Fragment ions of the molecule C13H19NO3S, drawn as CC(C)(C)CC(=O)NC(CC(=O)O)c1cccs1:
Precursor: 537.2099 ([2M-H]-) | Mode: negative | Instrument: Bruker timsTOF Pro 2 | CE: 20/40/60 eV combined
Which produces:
strong (>30%): 268.101 [C13H18NO3S-]
medium (5-30%): 114.093 [C6H12NO-] 170.028 [C7H8NO2S-]
CCS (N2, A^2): 226.1
